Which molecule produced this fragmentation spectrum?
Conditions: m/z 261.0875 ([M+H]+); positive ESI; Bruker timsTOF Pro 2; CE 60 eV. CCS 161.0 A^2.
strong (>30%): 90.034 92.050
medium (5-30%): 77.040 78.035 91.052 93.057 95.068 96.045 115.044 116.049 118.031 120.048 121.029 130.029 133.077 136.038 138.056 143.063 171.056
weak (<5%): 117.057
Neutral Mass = 260.0797
Precursor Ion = C13H13N2O4+
Fragments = 138.056 C7H8NO2+, 96.045 C5H6NO+, 92.050 C6H6N+, 90.034 C6H4N+, 77.040 C6H5+
Diagnostic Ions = 77.040 = phenyl
Formula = C13H12N2O4
Rdbe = 9
Groups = carboxylic acid; amide; benzene ring
Smiles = Cc1cc(CC(=O)Nc2cccc(C(=O)O)c2)no1
